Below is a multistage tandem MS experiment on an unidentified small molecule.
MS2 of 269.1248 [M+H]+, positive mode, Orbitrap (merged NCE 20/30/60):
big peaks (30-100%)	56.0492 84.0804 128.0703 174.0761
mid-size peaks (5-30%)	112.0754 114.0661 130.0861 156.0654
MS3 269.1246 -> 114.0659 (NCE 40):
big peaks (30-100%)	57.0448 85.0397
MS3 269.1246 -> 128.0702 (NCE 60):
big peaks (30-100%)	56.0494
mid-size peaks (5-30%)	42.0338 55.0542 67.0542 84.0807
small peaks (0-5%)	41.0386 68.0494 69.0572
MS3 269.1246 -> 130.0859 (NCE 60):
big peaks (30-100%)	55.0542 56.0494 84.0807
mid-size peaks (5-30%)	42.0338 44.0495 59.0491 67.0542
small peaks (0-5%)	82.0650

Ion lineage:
C11H17N4O4+ -(C7H9NO3)-> C4H8N3O+
C11H17N4O4+ -(C5H7N3O2)-> C6H10NO2+
C11H17N4O4+ -(C5H5N3O2)-> C6H12NO2+
{"formula": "C11H16N4O4", "smiles": "Cc1noc(CNC(=O)N2CCCC(C(=O)O)C2)n1"}
